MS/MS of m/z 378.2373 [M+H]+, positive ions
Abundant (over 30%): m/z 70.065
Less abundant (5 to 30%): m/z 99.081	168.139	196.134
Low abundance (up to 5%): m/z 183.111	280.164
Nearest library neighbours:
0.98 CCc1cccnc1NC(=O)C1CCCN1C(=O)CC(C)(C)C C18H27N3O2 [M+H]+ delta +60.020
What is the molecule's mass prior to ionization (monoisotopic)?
377.2290
Possible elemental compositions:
C18H30F3N3O2 (+2.7 ppm), C15H31N5O6 (+6.9 ppm), C18H36NO5P (-8.2 ppm); 33 CHNOPSFCl formulas within 10 ppm
MolecularFormula:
C18H30F3N3O2
Which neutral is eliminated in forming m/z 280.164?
C6H10O
Total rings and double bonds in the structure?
4
Elucidated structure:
CC(C)(C)CC(=O)N1CCCC1C(=O)N1CCCN(CC(F)(F)F)CC1
Instrument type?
Bruker timsTOF Pro 2
CE:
40 eV
CCS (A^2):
180.4
